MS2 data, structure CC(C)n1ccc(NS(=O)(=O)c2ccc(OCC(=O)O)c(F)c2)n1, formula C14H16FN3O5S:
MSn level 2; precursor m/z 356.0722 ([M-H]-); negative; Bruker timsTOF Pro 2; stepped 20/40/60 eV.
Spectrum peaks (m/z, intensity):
above 30% of base peak: 298.0680 [C12H13FN3O3S-]
5-30%: 110.0175, 111.0255 [C6H4FO-], 126.0127 [C4H4N3S-], 173.9794, 308.0718
